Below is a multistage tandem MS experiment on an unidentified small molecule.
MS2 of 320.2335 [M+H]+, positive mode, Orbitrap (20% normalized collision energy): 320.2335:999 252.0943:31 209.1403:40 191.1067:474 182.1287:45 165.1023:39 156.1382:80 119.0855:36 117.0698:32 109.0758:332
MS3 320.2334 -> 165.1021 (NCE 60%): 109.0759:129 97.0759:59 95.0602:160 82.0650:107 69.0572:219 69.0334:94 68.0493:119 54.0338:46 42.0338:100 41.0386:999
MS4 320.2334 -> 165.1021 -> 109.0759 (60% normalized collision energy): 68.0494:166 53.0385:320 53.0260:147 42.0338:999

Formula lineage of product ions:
C18H30N3O2+ -(C9H17NO)-> C9H13N2O+ -(C3H4O)-> C6H9N2+
Suggest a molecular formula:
C18H29N3O2
Top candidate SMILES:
Cc1n[nH]c(C)c1CC(C)C(=O)NC1CCCC12CCOCC2
